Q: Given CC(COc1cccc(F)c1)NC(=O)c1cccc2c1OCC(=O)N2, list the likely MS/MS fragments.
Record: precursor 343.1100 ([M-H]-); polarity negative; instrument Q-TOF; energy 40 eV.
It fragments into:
{91.0189, 4} C6H3O-,{111.0257, 100} C6H4FO-,{131.0379, 3} C8H5NO-,{143.0252, 4} C8H3N2O-,{144.0454, 3} C9H6NO-,
{145.0415, 25},{146.0601, 3} C9H8NO-,{160.0768, 7} C10H10NO-,{171.0568, 10} C10H7N2O-,{173.0362, 13},
{173.0723, 38} C10H9N2O-,{201.0676, 30},{203.0830, 71} C11H11N2O2-,{231.0784, 81}
CCS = 187.8
